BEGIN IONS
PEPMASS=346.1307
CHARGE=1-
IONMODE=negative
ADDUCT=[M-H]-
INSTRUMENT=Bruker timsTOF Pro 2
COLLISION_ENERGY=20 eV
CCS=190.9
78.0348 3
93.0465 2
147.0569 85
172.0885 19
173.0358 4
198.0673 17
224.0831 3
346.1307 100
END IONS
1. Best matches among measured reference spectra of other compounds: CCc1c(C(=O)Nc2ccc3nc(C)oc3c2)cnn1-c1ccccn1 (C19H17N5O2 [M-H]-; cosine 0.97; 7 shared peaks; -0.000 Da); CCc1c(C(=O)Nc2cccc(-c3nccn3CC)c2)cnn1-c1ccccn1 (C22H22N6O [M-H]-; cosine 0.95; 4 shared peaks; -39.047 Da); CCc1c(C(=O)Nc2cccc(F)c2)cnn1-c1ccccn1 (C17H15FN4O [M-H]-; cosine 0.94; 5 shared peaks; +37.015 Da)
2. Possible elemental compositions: C19H17N5O2 (-0.7 ppm), C12H22FN7S2 (+5.1 ppm), C15H23ClFN3O3 (-9.3 ppm); 61 CHNOPSFCl formulas within 10 ppm
3. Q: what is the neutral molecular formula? C19H17N5O2
4. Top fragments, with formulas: 224.0831 C13H10N3O-; 198.0673 C11H8N3O-; 173.0358 C9H5N2O2-; 172.0885 C10H10N3-; 147.0569 C8H7N2O-
5. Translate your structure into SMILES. c1nn(-c2ccccn2)c(CC)c1C(=O)Nc1ccc2c(c1)C(=O)NC2
6. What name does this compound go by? 5-ethyl-N-(3-oxo-2,3-dihydro-1H-isoindol-5-yl)-1-(pyridin-2-yl)-1H-pyrazole-4-carboxamide
